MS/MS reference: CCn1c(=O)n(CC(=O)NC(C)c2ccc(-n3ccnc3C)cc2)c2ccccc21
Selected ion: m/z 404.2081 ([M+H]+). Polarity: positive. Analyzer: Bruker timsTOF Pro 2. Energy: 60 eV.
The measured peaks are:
short, <5%: 91.0552 [C7H7+],130.0663 [C9H8N+],158.0971
medium, 5-30%: 117.0709,118.0666 [C8H8N+],143.0740 [C10H9N+],144.0815 [C10H10N+],158.0845 [C10H10N2+],172.1004 [C11H12N2+],175.0876 [C10H11N2O+],202.1344 [C12H16N3+],228.1139 [C13H14N3O+]
tall, >30%: 185.1079 [C12H13N2+],186.1057,200.1191 [C12H14N3+]
